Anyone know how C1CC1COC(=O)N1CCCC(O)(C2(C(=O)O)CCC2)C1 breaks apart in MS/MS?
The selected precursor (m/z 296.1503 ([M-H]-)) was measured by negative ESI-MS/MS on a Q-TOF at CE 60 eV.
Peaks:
s [30-100%]:
71.015, 99.046
m [5-30%]:
134.062
CCS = 170.1
